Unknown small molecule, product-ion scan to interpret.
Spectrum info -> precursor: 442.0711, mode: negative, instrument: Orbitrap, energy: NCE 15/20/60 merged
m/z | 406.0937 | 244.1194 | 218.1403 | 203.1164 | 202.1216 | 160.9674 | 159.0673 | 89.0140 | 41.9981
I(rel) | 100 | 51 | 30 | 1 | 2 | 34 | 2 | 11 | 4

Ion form [M+Cl]-; neutral M computed as 442.0711 - 34.9694 = 407.1017.
Formula: C17H19Cl2N7O, -2.7 ppm, RDBE 11 (one of 87 candidates at 5 ppm).
MS2 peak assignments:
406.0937 C17H18Cl2N7O-, loss of hydrogen chloride (ClH)
244.1194 C12H14N5O-, loss of C5H5Cl3N2
218.1403 C11H16N5-, loss of C6H3Cl3N2O
160.9674 C5H3Cl2N2-, loss of C12H16ClN5O
89.0140 C5HN2-, loss of C12H18Cl3N5O
41.9981 CNO-, loss of C16H19Cl3N6; cyanate
What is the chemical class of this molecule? Organoheterocyclic compounds > Pyrazolopyridines
Candidate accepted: Cc1nn(C)c2nc(NNC(=O)Nc3cc(Cl)nc(Cl)c3)cc(C(C)C)c12, C17H19Cl2N7O.
